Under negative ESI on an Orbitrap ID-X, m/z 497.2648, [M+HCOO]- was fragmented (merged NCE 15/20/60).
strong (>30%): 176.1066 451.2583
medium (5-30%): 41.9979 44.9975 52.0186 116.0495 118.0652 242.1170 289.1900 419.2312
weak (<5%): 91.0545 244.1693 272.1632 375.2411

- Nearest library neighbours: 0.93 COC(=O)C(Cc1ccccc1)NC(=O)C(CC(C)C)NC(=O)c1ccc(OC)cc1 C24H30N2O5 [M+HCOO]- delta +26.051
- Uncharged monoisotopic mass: 452.2675
- Candidate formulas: C27H36N2O4 (-2.0 ppm), C20H42ClN4O3P (-3.8 ppm), C28H32N6 (-5.0 ppm); 45 CHNOPSFCl formulas within 5 ppm
- Identify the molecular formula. C27H36N2O4
- Can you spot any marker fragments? 41.9979 = cyanate
- 2D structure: C(=O)(NC(CC(C)C)C(=O)NC(Cc1ccccc1)C(=O)OC)c1ccc(C(C)(C)C)cc1
